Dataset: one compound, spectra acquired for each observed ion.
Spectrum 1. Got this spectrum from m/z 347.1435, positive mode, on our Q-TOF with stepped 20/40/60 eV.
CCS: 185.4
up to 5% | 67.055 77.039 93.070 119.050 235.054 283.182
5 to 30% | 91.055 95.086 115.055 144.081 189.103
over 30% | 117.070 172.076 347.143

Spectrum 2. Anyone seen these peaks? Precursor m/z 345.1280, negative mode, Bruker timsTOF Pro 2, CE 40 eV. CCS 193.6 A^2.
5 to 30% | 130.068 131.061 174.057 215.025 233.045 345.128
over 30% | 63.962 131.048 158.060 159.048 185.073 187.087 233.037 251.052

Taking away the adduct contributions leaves 346.1362 from 347.1435 as [M+H]+; 346.1353 from 345.1280 as [M-H]-.
What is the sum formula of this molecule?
C18H22N2O3S
What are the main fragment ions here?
from the [M-H]- precursor, 187.087 C11H11N2O-; 185.073 C11H9N2O-; 159.048 C7H11O2S-; 158.060 C10H8NO-; 63.962 O2S-
What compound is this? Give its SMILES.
Cc1ccc(-c2nc(CNS(=O)(=O)C3CC4CCCC43)co2)cc1
